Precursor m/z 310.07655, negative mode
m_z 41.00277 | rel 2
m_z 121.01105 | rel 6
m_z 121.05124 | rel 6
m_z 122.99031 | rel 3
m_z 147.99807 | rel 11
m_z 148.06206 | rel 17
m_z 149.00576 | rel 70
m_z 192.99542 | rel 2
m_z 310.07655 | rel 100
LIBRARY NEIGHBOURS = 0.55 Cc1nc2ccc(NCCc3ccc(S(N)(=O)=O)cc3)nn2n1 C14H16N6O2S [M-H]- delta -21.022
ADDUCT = [M-H]-
NEUTRAL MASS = 311.0841
FORMULA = C15H13N5OS
PRECURSOR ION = C15H12N5OS-
FRAGMENTS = 149.00576 C8H5OS-; 148.06206 C6H6N5-; 121.05124 C5H5N4-; 121.01105 C7H5S-
SMILES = Cn1ncc2c(NCc3cc(-c4ccoc4)cs3)ncnc21
INSTRUMENT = Orbitrap ID-X
COLLISION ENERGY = NCE 20/45/60 merged
